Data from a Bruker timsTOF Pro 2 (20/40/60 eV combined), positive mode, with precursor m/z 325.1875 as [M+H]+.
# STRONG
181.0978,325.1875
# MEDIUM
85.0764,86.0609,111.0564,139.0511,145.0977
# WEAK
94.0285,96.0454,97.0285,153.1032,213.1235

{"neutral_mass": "324.1798", "formula": "C15H24N4O4", "precursor_ion": "C15H25N4O4+", "groups": "amide, morpholine", "smiles": "CCCc1noc(CCCC(=O)N2CCOC(C(=O)NC)C2)n1"}
